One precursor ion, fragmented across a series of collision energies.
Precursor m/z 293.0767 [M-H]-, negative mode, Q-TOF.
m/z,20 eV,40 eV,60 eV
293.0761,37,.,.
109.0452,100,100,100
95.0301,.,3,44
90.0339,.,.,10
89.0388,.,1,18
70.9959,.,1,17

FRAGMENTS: 109.0452 C7H6F-, 95.0301 C6H4F-, 89.0388 C7H5-
FORMULA: C14H15FN2O2S
SMILES: C(c1scnc1C)N(C)Cc1ccc(F)cc1C(=O)O
